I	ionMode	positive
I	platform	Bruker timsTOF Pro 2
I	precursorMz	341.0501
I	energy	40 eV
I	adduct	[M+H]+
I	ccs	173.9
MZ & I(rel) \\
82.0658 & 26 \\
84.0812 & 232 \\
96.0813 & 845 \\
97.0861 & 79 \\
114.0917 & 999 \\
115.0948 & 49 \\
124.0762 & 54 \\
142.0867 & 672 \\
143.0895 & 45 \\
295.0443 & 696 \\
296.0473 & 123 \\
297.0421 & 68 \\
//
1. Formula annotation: C14H17BrN2O3
2. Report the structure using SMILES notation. CC1(C(=O)O)CCCN1CC(=O)Nc1ccc(Br)cc1
